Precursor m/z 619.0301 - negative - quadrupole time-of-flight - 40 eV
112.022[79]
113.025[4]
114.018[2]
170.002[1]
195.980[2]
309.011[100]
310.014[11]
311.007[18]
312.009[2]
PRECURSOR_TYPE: [2M-H]-. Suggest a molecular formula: C13H11ClN2O3S. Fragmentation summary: 309.011 C13H10ClN2O3S-, 112.022 C5H6NS-. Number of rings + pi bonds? 9. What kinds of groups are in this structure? carboxylic acid; amide; benzene ring; thiazole; aryl chloride. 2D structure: Cc1nc(CC(=O)Nc2cc(Cl)cc(C(=O)O)c2)cs1.
